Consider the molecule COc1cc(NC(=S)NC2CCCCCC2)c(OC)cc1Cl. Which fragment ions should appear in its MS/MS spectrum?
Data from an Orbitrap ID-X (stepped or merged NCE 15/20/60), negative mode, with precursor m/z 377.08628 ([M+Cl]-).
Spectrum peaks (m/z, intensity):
large: 341.10955. medium: 171.00946, 155.98589, 186.03212. small: 377.08627.
